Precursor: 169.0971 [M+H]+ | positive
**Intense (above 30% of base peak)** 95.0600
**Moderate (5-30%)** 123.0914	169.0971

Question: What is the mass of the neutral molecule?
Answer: 168.0899
Question: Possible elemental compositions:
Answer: C8H12N2O2 (-0.3 ppm)
Question: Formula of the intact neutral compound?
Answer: C8H12N2O2
Question: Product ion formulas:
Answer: 123.0914 C7H11N2+; 95.0600 C5H7N2+
Question: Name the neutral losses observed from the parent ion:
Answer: CH2O2 (formic acid (or H2O + CO)) to 123.0914
Question: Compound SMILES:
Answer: CC(Cc1cnn(C)c1)C(=O)O
Question: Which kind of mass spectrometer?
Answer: Orbitrap ID-X
Question: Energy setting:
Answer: 30% (normalized)
